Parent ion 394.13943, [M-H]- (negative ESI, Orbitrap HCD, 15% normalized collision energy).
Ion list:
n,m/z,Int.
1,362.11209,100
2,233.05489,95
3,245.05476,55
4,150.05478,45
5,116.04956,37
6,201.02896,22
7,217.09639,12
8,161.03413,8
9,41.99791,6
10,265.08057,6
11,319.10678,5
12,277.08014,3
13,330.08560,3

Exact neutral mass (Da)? 395.1481. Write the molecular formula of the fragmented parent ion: C21H20N3O5-. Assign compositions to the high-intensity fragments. 362.11209 C20H16N3O4-; 245.05476 C12H9N2O4-; 233.05489 C11H9N2O4-; 217.09639 C12H13N2O2-; 201.02896 C10H5N2O3-; 161.03413 C8H5N2O2-; 150.05478 C8H8NO2-; 116.04956 C8H6N-. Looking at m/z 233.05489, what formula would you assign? C11H9N2O4-. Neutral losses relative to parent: CH4O (methanol) to 362.11209. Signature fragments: 41.99791 = cyanate. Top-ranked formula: C21H21N3O5. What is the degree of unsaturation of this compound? 13. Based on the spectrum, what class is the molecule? Carboxylic acids and derivatives. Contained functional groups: ester; methoxy; urea; benzene ring; indole. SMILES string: c1ccc(C(=O)OC)c(NC(=O)NC(Cc2c[nH]c3ccccc23)C(=O)OC)c1.
